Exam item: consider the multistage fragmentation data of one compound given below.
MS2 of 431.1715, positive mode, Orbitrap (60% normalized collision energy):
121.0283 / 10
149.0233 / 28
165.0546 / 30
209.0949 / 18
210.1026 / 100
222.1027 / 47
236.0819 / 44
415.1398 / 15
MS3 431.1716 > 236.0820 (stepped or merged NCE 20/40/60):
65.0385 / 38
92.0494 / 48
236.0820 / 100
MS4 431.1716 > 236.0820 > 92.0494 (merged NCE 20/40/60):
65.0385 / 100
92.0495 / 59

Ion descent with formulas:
C24H23N4O4+ -(C10H13NO3)-> C14H10N3O+ -(C8H4N2O)-> C6H6N+
1. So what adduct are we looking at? [M+H]+
2. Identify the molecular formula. C24H22N4O4
3. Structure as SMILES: COc1ccc(C(=O)NCC(=O)Nc2ccc(-n3cnc4ccccc43)cc2)cc1OC
